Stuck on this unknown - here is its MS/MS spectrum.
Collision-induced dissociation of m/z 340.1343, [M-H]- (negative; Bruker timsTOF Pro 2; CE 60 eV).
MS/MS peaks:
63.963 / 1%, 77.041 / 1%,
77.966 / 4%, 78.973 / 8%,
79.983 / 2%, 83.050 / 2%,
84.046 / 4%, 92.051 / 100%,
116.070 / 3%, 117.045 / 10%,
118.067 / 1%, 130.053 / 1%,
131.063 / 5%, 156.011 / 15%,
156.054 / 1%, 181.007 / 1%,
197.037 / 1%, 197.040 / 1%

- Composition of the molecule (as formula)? C15H23N3O4S
- Which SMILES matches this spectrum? CCC(OC)C(=O)N1CCN(c2ccccc2S(N)(=O)=O)CC1
